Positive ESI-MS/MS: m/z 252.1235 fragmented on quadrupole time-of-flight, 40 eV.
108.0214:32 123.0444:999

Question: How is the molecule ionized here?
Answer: [M+H]+
Question: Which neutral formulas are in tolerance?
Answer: C13H17NO4 (+1.9 ppm), C14H13N5 (-3.5 ppm), C7H18N5O3P (+6.0 ppm); 9 CHNOPSFCl formulas within 10 ppm
Question: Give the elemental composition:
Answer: C13H17NO4
Question: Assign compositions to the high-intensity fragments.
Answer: 123.0444 C7H7O2+, 108.0214 C6H4O2+
Question: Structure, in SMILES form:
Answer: CCc1ccc(C(=O)N2CCC(C)(C(=O)O)C2)o1
